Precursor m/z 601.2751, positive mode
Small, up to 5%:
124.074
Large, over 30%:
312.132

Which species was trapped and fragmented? [2M+Na]+. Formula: C15H19N3O3. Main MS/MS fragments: 312.132 C15H19N3NaO3+. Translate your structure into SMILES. COCC(O)CN(C)C(=O)c1cccc(-n2cccn2)c1. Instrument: Bruker timsTOF Pro 2. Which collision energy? 40 eV. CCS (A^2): 226.8.
